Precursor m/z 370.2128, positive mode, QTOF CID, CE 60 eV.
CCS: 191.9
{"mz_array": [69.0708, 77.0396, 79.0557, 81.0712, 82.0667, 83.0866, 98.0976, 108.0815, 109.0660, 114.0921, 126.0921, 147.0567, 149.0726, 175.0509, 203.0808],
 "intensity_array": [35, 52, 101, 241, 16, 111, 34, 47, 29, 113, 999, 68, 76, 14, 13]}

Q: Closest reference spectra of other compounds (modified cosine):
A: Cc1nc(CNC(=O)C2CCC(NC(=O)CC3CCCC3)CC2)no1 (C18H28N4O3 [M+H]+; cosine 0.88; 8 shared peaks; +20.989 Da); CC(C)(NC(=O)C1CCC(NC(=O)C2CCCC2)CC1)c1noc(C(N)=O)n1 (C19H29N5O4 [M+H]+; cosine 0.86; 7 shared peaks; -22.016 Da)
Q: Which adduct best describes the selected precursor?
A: [M+H]+
Q: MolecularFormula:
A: C21H27N3O3
Q: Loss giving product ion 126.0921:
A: C14H16N2O2
Q: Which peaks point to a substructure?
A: 77.0396 = phenyl
Q: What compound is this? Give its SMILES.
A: Cc1cc(-c2noc(C3CCC(NC(=O)C4CCCC4)CC3)n2)ccc1O
